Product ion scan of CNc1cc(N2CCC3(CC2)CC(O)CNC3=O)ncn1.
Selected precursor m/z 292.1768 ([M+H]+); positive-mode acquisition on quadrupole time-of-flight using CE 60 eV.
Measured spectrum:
* 77.039 / 22%
* 79.055 / 20%
* 81.046 / 60%
* 91.055 / 17%
* 94.066 / 44%
* 107.061 / 30%
* 109.064 / 17%
* 112.076 / 20%
* 120.081 / 30%
* 122.072 / 16%
* 124.075 / 20%
* 125.083 / 25%
* 137.083 / 100%
* 140.071 / 16%
* 149.083 / 23%
* 151.099 / 20%
